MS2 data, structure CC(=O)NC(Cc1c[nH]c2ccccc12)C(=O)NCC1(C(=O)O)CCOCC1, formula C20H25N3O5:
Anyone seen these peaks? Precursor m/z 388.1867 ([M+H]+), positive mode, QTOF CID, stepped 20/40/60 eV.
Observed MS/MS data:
MZ 159.092 intensity 100.0 ann C10H11N2+
MZ 201.103 intensity 74.6 ann C12H13N2O+
MZ 229.098 intensity 47.0 ann C13H13N2O2+
MZ 132.082 intensity 33.5 ann C9H10N+
MZ 187.088 intensity 20.8 ann C11H11N2O+
MZ 130.066 intensity 20.1 ann C9H8N+
MZ 142.073 intensity 17.9 ann C6H10N2O2+
MZ 170.062 intensity 17.0 ann C11H8NO+
MZ 370.177 intensity 11.7 ann C20H24N3O4+
MZ 169.077 intensity 9.8 ann C11H9N2+
MZ 114.092 intensity 6.1 ann C6H12NO+
MZ 388.187 intensity 4.9 ann C20H26N3O5+
Collision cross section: 191.2
